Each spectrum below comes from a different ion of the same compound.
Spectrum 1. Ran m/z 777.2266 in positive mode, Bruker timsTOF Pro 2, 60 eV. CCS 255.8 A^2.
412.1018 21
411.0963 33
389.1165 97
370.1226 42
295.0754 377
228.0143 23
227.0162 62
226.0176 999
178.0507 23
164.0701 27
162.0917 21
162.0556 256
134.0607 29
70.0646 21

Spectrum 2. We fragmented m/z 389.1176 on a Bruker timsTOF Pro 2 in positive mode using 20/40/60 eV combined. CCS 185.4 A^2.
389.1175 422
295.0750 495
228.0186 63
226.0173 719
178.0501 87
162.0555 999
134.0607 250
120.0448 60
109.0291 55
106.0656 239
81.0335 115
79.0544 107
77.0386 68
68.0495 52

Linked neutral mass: 388.1097 from 777.2266 as [2M+H]+; 388.1103 from 389.1176 as [M+H]+
{"formula": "C19H20N2O5S", "fragments": "from the [M+H]+ precursor, 295.0750 C13H15N2O4S+; 226.0173 C9H8NO4S+; 162.0555 C9H8NO2+; 134.0607 C8H8NO+; 106.0656 C7H8N+", "smiles": "O=C1NCCOc2ccc(S(=O)(=O)N3CCC(Oc4ccccc4)C3)cc21", "name": "7-{[(3R)-3-phenoxypyrrolidin-1-yl]sulfonyl}-2,3,4,5-tetrahydro-1,4-benzoxazepin-5-one"}
